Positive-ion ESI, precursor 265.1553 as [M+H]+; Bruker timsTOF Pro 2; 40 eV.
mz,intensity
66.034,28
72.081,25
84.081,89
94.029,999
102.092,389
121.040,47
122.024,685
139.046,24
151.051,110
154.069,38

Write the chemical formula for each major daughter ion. 151.051 C7H7N2O2+, 122.024 C6H4NO2+, 102.092 C5H12NO+, 94.029 C5H4NO+, 84.081 C5H10N+
What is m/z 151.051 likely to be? C7H7N2O2+
Top-ranked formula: C14H20N2O3
Predicted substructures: amide, alcohol, pyridine
Give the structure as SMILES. CC(C)Oc1cccnc1C(=O)N1CC(C)(CO)C1
